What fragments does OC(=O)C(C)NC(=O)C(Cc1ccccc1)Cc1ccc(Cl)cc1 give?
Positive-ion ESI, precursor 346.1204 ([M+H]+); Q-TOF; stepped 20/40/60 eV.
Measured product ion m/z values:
89.0387 <7> [C7H5+]; 90.0555 <9> [C3H8NO2+]; 91.0547 <69> [C7H7+]; 99.0003 <3>; 115.0545 <4> [C9H7+]; 116.0622 <5> [C9H8+]; 117.0701 <18> [C9H9+]; 125.0157 <100> [C7H6Cl+]; 151.0315 <27> [C9H8Cl+]; 257.0735 <27> [C16H14ClO+]
Ion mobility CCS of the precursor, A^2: 179.3
